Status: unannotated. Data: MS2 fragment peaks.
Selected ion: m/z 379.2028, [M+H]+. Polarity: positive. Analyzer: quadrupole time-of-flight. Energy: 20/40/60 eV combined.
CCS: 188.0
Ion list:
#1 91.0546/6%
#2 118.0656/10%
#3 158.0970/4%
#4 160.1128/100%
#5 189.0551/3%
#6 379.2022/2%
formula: C23H26N2O3
smiles: COCc1c(C(=O)N(C)Cc2ccccc2N2CCCC2)oc2ccccc12
